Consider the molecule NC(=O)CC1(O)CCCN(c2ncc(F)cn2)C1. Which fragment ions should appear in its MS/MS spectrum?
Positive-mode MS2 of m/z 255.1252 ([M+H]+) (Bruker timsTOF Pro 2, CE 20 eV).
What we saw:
126.0469	10
192.0938	100
220.0890	20
237.1155	48
255.1261	13
